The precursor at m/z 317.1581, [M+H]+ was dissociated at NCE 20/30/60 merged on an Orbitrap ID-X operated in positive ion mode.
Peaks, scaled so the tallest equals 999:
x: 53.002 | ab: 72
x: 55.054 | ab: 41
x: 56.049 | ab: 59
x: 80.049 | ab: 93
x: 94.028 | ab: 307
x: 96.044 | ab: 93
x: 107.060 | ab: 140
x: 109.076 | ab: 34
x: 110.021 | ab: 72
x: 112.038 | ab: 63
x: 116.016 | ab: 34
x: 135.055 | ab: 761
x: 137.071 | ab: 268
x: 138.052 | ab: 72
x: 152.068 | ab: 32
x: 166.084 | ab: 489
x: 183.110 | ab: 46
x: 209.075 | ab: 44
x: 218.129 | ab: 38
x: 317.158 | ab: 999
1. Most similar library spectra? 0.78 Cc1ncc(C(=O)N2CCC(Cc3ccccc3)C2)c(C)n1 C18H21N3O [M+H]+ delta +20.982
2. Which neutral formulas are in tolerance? C16H25FO3S (-0.1 ppm), C14H19F3N4O (-0.9 ppm), C9H25FN6OS2 (-2.2 ppm), C10H26FN4O2PS (+3.2 ppm), C9H17FN10O2 (-3.7 ppm); 21 CHNOPSFCl formulas within 5 ppm
3. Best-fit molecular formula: C14H19F3N4O
4. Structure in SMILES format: Cc1ncc(C(=O)NC2CCCN(CC(F)(F)F)C2)c(C)n1
